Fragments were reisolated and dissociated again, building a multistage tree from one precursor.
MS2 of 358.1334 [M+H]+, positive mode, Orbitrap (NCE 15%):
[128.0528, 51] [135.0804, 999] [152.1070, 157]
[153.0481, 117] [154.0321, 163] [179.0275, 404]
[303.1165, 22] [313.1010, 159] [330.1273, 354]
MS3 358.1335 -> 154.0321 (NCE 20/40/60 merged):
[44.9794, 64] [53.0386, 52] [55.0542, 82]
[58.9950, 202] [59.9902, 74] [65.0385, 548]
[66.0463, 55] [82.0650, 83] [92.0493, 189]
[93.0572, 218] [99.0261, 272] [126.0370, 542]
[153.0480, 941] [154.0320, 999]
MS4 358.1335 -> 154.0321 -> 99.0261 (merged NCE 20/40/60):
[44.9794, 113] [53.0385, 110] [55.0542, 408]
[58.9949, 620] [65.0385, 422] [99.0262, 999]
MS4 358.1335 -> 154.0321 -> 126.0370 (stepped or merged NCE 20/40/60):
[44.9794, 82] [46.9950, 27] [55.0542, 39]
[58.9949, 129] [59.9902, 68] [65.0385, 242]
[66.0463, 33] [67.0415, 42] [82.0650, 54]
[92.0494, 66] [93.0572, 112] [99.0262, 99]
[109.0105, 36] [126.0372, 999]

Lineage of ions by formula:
C17H20N5O2S+ -(C10H12N4O)-> C7H8NOS+ -(C2HNO)-> C5H7S+
C17H20N5O2S+ -(C10H12N4O)-> C7H8NOS+ -(CO)-> C6H8NS+
Give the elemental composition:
C17H19N5O2S
Proposed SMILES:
n1cn(-c2sc(C)c(C)c2C(=O)NCCc2ccc(OC)cc2)nn1
